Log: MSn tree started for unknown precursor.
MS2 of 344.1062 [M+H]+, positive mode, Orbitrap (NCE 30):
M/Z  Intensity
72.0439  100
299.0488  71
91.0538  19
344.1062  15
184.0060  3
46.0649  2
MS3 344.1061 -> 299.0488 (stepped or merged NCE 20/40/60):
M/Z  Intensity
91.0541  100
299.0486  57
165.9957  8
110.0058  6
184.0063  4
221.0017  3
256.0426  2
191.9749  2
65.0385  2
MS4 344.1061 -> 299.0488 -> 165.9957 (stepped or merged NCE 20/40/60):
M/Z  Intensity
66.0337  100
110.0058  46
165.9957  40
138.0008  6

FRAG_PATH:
C17H18N3O3S+ -(C2H7N)-> C15H11N2O3S+ -(C8H7NO)-> C7H4NO2S+
formula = C17H17N3O3S
smiles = N(C)(C)C(=O)c1sc2[nH]c(=O)n(Cc3ccccc3)c(=O)c2c1C
